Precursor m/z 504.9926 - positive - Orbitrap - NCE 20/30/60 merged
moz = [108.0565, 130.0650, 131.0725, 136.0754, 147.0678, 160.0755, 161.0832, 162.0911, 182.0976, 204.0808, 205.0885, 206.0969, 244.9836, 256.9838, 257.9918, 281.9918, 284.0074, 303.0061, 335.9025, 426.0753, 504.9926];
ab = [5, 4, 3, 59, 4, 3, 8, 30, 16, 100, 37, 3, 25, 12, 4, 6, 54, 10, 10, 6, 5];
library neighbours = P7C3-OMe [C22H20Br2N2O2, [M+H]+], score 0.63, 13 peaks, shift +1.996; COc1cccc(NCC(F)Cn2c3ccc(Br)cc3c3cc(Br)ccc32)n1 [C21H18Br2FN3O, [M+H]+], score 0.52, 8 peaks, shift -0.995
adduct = [M+H]+
formula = C22H19Br2FN2O
fragments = 303.0061 C15H11BrFN+; 284.0074 C15H11BrN+; 256.9838 C13H8BrN+; 244.9836 C12H8BrN+; 182.0976 C10H13FNO+; 162.0911 C10H12NO+; 161.0832 C10H11NO+; 136.0754 C8H10NO+
rdbe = 13
groups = methoxy; aniline nitrogen; benzene ring; indole; aryl bromide
name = P7C3-A20
smiles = COc1cccc(NCC(F)Cn2c3ccc(Br)cc3c3cc(Br)ccc32)c1
